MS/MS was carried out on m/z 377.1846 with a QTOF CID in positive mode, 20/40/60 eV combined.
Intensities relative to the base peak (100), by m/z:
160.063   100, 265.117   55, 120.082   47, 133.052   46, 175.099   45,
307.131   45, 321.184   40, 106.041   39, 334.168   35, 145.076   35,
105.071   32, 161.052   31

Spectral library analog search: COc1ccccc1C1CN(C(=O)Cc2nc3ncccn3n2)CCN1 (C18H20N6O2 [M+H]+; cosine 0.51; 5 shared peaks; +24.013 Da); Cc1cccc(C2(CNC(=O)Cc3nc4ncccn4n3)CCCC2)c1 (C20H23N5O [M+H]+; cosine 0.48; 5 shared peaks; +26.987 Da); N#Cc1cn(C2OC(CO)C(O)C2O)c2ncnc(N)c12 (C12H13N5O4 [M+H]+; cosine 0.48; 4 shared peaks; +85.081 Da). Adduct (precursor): [M+H]+. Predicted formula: C19H20N8O. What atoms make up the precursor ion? C19H21N8O+. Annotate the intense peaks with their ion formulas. 175.099 C9H11N4+; 145.076 C9H9N2+; 133.052 C6H5N4+; 120.082 C8H10N+; 105.071 C8H9+. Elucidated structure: CC(C)n1ncc2cc(NC(=O)C(Cc3ccccc3)n3cnnn3)cnc21.
